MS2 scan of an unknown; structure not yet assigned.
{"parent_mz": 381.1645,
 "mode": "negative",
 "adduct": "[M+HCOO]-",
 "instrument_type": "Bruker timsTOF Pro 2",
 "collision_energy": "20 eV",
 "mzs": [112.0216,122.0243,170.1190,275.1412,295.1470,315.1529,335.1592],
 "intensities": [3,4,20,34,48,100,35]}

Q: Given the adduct [M+HCOO]-, what is the neutral mass? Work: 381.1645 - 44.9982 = 336.1663 Da.
Within 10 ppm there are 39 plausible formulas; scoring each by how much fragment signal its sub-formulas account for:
C15H23F3N2O3 +0.7 ppm, 100%
C21H24N2S +0.8 ppm, 100%
C11H22F2N8S +2.0 ppm, 100%
C10H21FN8O4 -2.0 ppm, 100%
C18H28N2S2 -9.2 ppm, 100%
The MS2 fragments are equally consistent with C15H23F3N2O3 and with C21H24N2S; C15H23F3N2O3 is the formula (+0.7 ppm, RDBE 4).
With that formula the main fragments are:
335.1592 C15H22F3N2O3-, loss of formic acid from the adduct (CH2O2)
315.1529 C15H21F2N2O3-, loss of CH3FO2
170.1190 C9H16NO2-, loss of C7H8F3NO3
122.0243 C6H4NO2-, loss of C10H20F3NO3
Thus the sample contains (3S,4S)-1-[2-methyl-2-(oxan-4-yl)propanoyl]-4-(trifluoromethyl)pyrrolidine-3-carboxamide (C15H23F3N2O3), drawn as CC(C)(C(=O)N1CC(C(N)=O)C(C(F)(F)F)C1)C1CCOCC1.
